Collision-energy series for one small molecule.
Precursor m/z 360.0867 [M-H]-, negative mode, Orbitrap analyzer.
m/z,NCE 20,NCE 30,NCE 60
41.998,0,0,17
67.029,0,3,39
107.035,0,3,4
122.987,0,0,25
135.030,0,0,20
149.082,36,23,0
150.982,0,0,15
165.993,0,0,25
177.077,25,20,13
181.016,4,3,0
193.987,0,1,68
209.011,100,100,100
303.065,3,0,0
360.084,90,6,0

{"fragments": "135.030 C5H3N4O-, 122.987 C6H2ClN-, 67.029 C3H3N2-, 41.998 CNO-", "formula": "C16H16ClN5O3", "smiles": "C(=O)(Nc1nnc(-c2ccnn2C(C)C)o1)c1cc(Cl)ccc1OC"}
